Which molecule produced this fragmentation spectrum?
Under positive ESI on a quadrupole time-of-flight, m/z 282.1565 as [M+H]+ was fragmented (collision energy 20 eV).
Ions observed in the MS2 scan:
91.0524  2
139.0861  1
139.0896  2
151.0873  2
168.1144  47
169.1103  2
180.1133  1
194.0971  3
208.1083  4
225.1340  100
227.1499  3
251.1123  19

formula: C12H19N5O3
smiles: C1CC(c2nc(C)no2)CN(C(=O)CNC(=O)NC)C1
